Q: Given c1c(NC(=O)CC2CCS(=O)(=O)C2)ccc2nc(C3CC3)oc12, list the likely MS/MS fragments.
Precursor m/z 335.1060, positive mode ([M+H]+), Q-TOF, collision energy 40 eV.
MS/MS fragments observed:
m/z 67.0546 (I 3) (C5H7+)
m/z 69.0699 (I 2) (C5H9+)
m/z 80.0499 (I 5) (C5H6N+)
m/z 133.0322 (I 24) (C5H9O2S+)
m/z 134.0473 (I 2) (C7H6N2O+)
m/z 161.0270 (I 11) (C6H9O3S+)
m/z 173.0718 (I 5) (C10H9N2O+)
m/z 174.0554 (I 5)
m/z 174.0794 (I 20) (C10H10N2O+)
m/z 175.0870 (I 95) (C10H11N2O+)
m/z 176.0713 (I 6)
m/z 201.0663 (I 49) (C11H9N2O2+)
m/z 215.0814 (I 2) (C12H11N2O2+)
m/z 228.0887 (I 2) (C13H12N2O2+)
m/z 241.0975 (I 43) (C14H13N2O2+)
m/z 243.1133 (I 100) (C14H15N2O2+)
m/z 271.1451 (I 3) (C16H19N2O2+)
m/z 317.0950 (I 3) (C16H17N2O3S+)
m/z 335.1067 (I 10) (C16H19N2O4S+)
